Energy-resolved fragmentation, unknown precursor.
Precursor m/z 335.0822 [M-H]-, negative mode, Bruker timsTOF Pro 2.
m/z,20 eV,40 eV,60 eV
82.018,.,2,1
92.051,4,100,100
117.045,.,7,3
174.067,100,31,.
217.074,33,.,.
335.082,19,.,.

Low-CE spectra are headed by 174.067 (C9H8N3O-); high-CE spectra are headed by 92.051 (C6H6N-).
From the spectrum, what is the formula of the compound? C14H16N4O4S. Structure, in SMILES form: C1NC(C(=O)NC2CCS(=O)(=O)C2)=NN(c2ccccc2)C1=O.
